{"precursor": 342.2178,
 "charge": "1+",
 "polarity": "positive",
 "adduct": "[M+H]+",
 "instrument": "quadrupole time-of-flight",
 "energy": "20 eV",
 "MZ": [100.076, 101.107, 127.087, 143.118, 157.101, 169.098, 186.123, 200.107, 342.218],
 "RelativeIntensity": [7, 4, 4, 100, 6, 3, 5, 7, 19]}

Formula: C20H27N3O2
Smiles: c12ccccc1CCC21CC1CNC(=O)N1CCCN(C(C)=O)CC1
